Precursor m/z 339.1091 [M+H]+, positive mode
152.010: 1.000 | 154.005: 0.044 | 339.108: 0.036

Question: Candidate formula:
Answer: C15H16F2N4OS
Question: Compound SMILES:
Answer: FC(F)c1nnc(NC(=O)NCC2CCCc3ccccc32)s1
Question: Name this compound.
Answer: 3-[5-(difluoromethyl)-1,3,4-thiadiazol-2-yl]-1-[(1,2,3,4-tetrahydronaphthalen-1-yl)methyl]urea
Question: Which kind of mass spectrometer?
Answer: Bruker timsTOF Pro 2
Question: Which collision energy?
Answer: 20 eV
Question: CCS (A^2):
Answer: 169.3
